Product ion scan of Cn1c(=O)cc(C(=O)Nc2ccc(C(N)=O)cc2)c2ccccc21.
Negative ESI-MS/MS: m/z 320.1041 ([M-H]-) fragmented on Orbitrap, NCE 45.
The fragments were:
|Product m/z|Height|Annotation|
|:-:|:-:|:-:|
|41.998|0.81|CNO-|
|116.050|0.03|C8H6N-|
|130.066|0.02|C9H8N-|
|132.045|0.09|C8H6NO-|
|143.037|0.03|C9H5NO-|
|144.045|0.29|C9H6NO-|
|158.060|1.00|C10H8NO-|
|160.040|0.20||
|161.035|0.89|C8H5N2O2-|
|176.071|0.18||
|202.050|0.06||
|320.103|0.08|C18H14N3O3-|
